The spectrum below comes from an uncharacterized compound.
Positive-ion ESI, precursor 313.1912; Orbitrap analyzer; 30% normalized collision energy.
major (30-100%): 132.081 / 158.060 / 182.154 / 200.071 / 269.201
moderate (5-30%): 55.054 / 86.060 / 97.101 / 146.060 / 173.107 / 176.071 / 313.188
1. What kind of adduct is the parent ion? [M+H]+
2. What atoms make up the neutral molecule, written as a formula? C19H24N2O2
3. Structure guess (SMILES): c1ccccc1-c1nocc1CCC(=O)NCC1CCCCC1
4. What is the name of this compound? N-(CYCLOHEXYLMETHYL)-3-(3-PHENYL-1,2-OXAZOL-4-YL)PROPANAMIDE
